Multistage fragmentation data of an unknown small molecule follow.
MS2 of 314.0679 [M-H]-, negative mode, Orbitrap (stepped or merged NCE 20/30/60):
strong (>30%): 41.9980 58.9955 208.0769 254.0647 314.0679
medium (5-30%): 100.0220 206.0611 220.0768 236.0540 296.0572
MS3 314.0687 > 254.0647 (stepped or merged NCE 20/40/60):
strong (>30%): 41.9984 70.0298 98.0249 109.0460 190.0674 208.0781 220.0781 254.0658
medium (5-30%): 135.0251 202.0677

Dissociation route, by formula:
C14H17FNO2S2- -(C2H4S)-> C12H13FNO2S-
Write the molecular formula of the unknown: C14H18FNO2S2
Resolved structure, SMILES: O=C(Cc1ccc(F)cc1)NCC1(O)CSCCSC1
